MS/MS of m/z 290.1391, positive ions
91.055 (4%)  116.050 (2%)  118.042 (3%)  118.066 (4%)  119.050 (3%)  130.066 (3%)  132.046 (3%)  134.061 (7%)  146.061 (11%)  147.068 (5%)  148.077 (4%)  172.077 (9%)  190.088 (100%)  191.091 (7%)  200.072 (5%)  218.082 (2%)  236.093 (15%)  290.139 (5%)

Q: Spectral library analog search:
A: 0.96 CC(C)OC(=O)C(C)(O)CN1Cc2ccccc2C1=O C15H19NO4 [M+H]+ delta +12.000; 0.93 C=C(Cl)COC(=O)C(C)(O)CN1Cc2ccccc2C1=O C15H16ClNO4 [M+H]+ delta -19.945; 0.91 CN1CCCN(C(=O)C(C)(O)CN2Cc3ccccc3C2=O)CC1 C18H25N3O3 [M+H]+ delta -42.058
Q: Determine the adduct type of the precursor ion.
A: [M+H]+
Q: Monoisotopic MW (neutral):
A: 289.1314
Q: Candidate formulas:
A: C16H19NO4 (+1.4 ppm), C10H20N5O3P (+5.0 ppm), C14H16FN5O (-7.1 ppm), C6H21Cl2N9 (+7.4 ppm), C16H20ClN3 (-9.5 ppm); 22 CHNOPSFCl formulas within 10 ppm
Q: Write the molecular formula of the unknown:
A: C16H19NO4
Q: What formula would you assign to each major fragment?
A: 236.093 C12H14NO4+; 200.072 C12H10NO2+; 190.088 C11H12NO2+; 172.077 C11H10NO+; 146.061 C9H8NO+; 134.061 C8H8NO+; 118.066 C8H8N+; 91.055 C7H7+
Q: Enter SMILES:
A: CC(O)(CN1Cc2ccccc2C1=O)C(=O)OCC1CC1
Q: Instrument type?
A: Bruker timsTOF Pro 2
Q: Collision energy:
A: 20/40/60 eV combined
Q: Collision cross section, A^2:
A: 163.5
